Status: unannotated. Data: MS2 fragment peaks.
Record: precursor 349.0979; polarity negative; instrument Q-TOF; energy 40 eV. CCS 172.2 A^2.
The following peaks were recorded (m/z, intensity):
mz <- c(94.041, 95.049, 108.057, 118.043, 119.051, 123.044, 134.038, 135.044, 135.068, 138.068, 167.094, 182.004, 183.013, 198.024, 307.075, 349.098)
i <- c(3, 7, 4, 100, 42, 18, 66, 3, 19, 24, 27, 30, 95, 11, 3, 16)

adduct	[M-H]-
formula	C15H18N4O4S
groups	methoxy; sulfonamide; benzene ring; pyrrolidine
smiles	COC1CN(S(=O)(=O)c2ccc3c(c2)CCO3)CC1c1c[nH]nn1
